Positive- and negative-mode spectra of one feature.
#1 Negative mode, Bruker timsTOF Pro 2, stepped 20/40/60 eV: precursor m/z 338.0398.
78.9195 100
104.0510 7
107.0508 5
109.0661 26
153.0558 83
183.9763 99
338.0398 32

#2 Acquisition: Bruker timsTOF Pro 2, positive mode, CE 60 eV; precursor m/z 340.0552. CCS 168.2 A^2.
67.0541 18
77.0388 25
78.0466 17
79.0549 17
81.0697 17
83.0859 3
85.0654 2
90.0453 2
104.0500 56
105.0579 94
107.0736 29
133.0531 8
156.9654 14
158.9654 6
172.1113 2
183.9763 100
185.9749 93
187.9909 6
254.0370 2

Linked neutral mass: 339.0471 from 338.0398 as [M-H]-; 339.0479 from 340.0552 as [M+H]+
{"formula": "C15H18BrNO3", "fragments": "from the [M+H]+ precursor, 183.9763 C7H7BrN+, 107.0736 C7H9N+, 105.0579 C7H7N+, 104.0500 C7H6N+, 77.0388 C6H5+", "smiles": "Cc1ccc(NC(=O)CC2(C(=O)O)CCCC2)c(Br)c1"}
